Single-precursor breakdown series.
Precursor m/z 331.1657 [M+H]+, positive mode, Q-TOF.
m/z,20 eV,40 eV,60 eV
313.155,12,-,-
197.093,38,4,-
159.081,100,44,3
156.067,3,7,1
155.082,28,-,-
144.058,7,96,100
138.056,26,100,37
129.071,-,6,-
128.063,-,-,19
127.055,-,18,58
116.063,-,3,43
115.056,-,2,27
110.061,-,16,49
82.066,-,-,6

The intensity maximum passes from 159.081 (C11H11O+) at low energy to 144.058 (C10H8O+) at high energy.
Q: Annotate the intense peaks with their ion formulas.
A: 313.155 C18H21N2O3+; 197.093 C9H13N2O3+; 159.081 C11H11O+; 155.082 C7H11N2O2+; 144.058 C10H8O+; 138.056 C7H8NO2+; 128.063 C10H8+; 127.055 C10H7+
Q: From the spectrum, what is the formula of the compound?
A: C18H22N2O4
Q: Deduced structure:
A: CCCc1nc(C(=O)N2CC(O)CC2c2cccc(OC)c2)co1
